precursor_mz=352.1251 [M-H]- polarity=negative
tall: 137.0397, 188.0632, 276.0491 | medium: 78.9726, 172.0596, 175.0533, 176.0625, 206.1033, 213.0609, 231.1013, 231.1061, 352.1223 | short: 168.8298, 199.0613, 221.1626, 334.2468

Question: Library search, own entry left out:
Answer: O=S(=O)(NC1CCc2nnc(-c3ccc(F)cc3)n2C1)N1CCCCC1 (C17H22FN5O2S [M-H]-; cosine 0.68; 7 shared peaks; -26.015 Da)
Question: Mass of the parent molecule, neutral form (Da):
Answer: 353.1322
Question: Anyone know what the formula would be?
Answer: C15H20FN5O2S
Question: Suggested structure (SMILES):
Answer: CCN(C)S(=O)(=O)NC1CCc2nnc(-c3ccc(F)cc3)n2C1
Question: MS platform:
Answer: Bruker timsTOF Pro 2
Question: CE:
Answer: 40 eV
Question: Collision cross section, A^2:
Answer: 188.0
